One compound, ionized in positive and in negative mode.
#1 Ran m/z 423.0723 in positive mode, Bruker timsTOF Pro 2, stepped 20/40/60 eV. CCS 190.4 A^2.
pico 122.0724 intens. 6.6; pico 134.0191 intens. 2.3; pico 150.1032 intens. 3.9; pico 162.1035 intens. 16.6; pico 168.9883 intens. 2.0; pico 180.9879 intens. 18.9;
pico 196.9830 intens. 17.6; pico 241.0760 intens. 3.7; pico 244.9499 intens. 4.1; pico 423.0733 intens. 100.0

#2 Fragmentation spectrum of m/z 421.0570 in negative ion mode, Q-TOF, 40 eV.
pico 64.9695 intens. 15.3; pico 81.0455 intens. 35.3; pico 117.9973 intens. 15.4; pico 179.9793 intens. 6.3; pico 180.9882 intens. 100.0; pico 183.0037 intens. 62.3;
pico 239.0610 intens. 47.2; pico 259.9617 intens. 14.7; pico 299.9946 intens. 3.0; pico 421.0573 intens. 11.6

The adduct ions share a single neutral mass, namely 422.0650 from 423.0723 as [M+H]+, 422.0643 from 421.0570 as [M-H]-.
FORMULA	C18H19ClN4O2S2
FRAGMENTS	from the [M+H]+ precursor, 244.9499 C9H6ClO2S2+; 180.9879 C9H6ClS+; 150.1032 C8H12N3+
SMILES	Cc1sc2ccc(Cl)cc2c1S(=O)(=O)NCc1nnc(C2CC2)n1C1CC1
